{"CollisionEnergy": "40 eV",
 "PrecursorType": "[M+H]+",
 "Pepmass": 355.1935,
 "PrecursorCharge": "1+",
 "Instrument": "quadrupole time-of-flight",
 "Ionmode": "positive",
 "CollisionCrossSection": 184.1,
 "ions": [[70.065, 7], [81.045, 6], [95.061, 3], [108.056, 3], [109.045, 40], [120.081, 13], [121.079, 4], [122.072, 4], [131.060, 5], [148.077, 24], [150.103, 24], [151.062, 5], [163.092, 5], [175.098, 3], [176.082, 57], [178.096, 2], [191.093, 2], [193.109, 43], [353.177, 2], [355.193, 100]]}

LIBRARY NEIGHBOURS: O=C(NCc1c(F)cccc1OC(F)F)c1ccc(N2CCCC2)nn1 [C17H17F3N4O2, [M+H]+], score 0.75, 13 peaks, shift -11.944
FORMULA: C20H23FN4O
GROUPS: amide; benzene ring; pyrrolidine; aryl fluoride
SMILES: O=C(NC1CCC(c2ccc(F)cc2)C1)c1ccc(N2CCCC2)nn1
